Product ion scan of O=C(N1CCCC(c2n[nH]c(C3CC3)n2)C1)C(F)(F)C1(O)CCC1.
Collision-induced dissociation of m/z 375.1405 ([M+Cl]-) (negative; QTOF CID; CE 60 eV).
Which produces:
94.011: 58 <C2H2F2NO-> | 121.064: 95 | 122.072: 17 <C6H8N3-> | 160.088: 14 <C9H10N3-> | 162.103: 55 <C9H12N3-> | 174.104: 47 <C10H12N3-> | 185.084: 14 <C10H9N4-> | 189.113: 34 <C10H13N4-> | 191.131: 100 <C10H15N4-> | 201.116: 19 | 217.109: 42 <C11H13N4O-> | 269.122: 56 <C12H15F2N4O->
Ion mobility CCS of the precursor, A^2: 186.3
